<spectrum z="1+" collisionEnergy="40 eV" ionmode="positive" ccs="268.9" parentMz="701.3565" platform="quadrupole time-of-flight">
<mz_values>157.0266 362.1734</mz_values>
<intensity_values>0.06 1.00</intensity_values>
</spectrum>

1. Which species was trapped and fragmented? [2M+Na]+
2. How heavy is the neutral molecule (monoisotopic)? 339.1834
3. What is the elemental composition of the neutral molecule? C21H25NO3
4. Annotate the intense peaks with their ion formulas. 362.1734 C21H25NNaO3+, 157.0266 C8H6NaO2+
5. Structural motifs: amide; phenol; benzene ring; piperidine
6. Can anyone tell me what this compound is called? 2-[4-(2,6-dimethylphenoxy)piperidine-1-carbonyl]-6-methylphenol
7. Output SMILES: Cc1cccc(C(=O)N2CCC(Oc3c(C)cccc3C)CC2)c1O
